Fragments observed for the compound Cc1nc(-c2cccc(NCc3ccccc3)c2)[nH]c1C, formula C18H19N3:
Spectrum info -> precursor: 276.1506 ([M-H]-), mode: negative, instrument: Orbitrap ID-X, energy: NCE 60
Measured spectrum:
- strong (>30%): 158.084, 185.095
- medium (5-30%): 157.077, 184.087
- weak (<5%): 169.064
